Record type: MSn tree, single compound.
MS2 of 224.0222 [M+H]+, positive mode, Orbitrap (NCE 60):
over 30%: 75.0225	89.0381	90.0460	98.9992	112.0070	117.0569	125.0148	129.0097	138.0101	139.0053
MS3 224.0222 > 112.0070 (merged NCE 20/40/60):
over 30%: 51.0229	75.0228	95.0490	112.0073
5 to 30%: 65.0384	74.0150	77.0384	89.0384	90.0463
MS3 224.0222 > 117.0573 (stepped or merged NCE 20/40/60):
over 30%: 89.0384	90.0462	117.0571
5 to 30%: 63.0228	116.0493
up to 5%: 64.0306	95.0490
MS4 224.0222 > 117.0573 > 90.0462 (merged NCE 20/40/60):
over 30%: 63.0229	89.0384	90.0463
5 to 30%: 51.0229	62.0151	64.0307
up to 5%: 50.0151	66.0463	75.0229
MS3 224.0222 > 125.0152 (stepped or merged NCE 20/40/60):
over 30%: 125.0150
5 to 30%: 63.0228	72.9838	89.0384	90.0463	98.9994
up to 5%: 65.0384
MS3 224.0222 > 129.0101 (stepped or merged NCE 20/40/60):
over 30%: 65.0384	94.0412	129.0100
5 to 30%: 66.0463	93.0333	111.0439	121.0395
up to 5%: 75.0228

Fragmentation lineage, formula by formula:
C9H7ClN3O2+ -(C3H2N3O2)-> C6H5Cl+
Provide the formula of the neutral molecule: C9H6ClN3O2. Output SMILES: n1ncc(C(=O)O)n1-c1ccccc1Cl.
